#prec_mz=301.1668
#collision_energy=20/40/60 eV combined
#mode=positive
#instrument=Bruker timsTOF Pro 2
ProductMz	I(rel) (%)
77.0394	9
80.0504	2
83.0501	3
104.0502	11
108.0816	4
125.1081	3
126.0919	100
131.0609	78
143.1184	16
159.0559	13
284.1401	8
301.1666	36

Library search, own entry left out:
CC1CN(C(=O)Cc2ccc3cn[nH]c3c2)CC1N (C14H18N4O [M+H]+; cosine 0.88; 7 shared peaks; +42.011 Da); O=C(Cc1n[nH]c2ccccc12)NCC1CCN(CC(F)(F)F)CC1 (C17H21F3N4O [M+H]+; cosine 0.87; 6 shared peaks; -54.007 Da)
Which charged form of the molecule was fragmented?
[M+H]+
Which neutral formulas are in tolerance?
C11H23F3N4S (-0.1 ppm), C13H21FN4O3 (-0.8 ppm), C16H20N4O2 (+3.0 ppm), C8H24N6O4S (+5.2 ppm), C13H24N4O2S (-8.2 ppm); 25 CHNOPSFCl formulas within 10 ppm
Proposed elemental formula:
C16H20N4O2
Fragment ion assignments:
143.1184 C7H15N2O+; 131.0609 C8H7N2+; 126.0919 C7H12NO+
Structure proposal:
c1ccc2[nH]nc(CC(=O)N3CCCC(CC(N)=O)C3)c2c1
